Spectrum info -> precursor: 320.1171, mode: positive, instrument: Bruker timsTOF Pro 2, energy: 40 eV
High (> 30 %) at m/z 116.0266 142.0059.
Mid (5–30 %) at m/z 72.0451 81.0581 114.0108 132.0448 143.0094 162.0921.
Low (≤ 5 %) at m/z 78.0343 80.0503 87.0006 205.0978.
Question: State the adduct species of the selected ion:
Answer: [M+H]+
Question: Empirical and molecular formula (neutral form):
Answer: C16H18ClN3O2
Question: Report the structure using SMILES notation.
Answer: CN(C)C(=O)Cc1ccc(NC(=O)c2cc(Cl)cn2C)cc1
Question: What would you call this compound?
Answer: 4-chloro-N-{4-[(dimethylcarbamoyl)methyl]phenyl}-1-methyl-1H-pyrrole-2-carboxamide
